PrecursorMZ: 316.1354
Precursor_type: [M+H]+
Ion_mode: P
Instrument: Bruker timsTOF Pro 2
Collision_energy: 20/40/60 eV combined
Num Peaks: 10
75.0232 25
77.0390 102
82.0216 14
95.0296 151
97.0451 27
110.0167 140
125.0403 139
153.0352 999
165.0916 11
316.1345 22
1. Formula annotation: C18H18FNO3
2. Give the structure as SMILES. COc1cccc(C2(NC(=O)c3cccc(OC)c3F)CC2)c1
